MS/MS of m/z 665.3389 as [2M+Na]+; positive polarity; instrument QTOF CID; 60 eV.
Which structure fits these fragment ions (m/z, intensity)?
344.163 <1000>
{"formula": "C18H24FNO3", "fragments": "344.163 C18H24FNNaO3+"}
